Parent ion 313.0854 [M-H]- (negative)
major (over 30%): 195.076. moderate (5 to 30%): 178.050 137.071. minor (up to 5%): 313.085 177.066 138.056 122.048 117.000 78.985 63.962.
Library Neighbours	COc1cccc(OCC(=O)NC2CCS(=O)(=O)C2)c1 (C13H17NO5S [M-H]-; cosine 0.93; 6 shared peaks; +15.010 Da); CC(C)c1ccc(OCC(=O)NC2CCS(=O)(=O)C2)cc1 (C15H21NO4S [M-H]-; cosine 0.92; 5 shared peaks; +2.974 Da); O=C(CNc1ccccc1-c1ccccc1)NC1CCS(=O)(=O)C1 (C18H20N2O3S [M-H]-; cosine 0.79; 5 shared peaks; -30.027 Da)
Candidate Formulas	C14H11FN6O2 (-0.2 ppm), C7H16F5N4O2P (-1.4 ppm), C11H15ClF4N4 (+1.7 ppm), C12H20ClFO6 (-1.8 ppm), C13H18N2O5S (-3.1 ppm); 33 CHNOPSFCl formulas within 5 ppm
Formula	C13H18N2O5S
Smiles	COc1cn(CC(=O)NC2CCS(=O)(=O)C2)c(C)cc1=O
Instrument	Orbitrap ID-X
Collision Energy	NCE 20
